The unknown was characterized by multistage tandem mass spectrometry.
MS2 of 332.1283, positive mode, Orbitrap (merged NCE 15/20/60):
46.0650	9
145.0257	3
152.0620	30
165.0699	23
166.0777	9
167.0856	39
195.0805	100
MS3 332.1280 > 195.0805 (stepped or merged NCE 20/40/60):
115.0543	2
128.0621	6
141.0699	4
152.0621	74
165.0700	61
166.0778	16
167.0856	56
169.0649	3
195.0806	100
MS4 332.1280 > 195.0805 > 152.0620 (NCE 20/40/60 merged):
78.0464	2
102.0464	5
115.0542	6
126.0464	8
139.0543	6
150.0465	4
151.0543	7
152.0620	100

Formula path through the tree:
C21H18NO3+ -(C7H7NO2)-> C14H11O+ -(C2H3O)-> C12H8+
1. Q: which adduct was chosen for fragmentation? [M+H]+
2. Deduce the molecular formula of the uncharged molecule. C21H17NO3
3. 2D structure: CC(=CC(=O)Nc1ccccc1C(=O)O)c1ccc2ccccc2c1
